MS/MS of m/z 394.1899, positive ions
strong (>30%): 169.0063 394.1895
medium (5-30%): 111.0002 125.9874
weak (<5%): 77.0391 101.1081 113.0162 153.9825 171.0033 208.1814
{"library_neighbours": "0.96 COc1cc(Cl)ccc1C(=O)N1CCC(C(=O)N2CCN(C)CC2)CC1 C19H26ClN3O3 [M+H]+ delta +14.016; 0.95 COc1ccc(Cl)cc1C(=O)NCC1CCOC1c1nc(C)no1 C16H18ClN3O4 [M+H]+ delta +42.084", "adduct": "[M+H]+", "formula": "C20H28ClN3O3", "smiles": "COc1cc(Cl)ccc1C(=O)N1CCC(CC(=O)N2CCN(C)CC2)CC1", "name": "2-[1-(4-chloro-2-methoxybenzoyl)piperidin-4-yl]-1-(4-methylpiperazin-1-yl)ethan-1-one", "instrument": "Bruker timsTOF Pro 2", "collision_energy": "20/40/60 eV combined", "ccs": "189.8"}
